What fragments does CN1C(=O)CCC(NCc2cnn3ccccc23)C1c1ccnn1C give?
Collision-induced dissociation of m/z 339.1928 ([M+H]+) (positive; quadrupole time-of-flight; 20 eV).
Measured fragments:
127.088,7 = C6H11N2O+
131.061,100 = C8H7N2+
178.097,18 = C9H12N3O+
190.098,22 = C10H12N3O+
192.117,5
204.113,5 = C11H14N3O+
212.083,8 = C12H10N3O+
221.140,27 = C11H17N4O+
308.148,5 = C17H18N5O+
322.166,5 = C18H20N5O+
323.176,8
339.188,5
CCS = 197.3
